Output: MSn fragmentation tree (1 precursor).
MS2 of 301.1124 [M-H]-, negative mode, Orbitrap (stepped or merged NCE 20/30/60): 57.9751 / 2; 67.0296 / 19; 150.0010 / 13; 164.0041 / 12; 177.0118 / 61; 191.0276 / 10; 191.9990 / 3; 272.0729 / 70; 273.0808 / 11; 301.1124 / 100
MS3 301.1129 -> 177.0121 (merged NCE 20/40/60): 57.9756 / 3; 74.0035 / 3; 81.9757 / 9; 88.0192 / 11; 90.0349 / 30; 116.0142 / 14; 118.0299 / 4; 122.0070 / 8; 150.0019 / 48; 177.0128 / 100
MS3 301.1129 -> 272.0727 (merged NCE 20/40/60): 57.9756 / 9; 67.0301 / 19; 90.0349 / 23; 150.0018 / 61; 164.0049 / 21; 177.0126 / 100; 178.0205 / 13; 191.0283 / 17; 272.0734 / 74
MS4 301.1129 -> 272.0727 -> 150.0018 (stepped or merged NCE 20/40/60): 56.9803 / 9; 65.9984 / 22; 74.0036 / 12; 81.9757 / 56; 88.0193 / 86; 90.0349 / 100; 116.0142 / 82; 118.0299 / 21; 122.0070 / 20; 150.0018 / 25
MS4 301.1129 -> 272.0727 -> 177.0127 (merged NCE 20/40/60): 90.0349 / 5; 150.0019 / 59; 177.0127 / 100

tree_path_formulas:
C15H17N4OS- -(C7H12N2)-> C8H5N2OS-
C15H17N4OS- -(C2H5)-> C13H12N4OS- -(C6H8N3)-> C7H4NOS-
C15H17N4OS- -(C2H5)-> C13H12N4OS- -(C5H7N2)-> C8H5N2OS-
Q: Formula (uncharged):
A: C15H18N4OS
Q: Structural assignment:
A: CCOc1cccc2sc(NCCCn3ccnc3)nc12
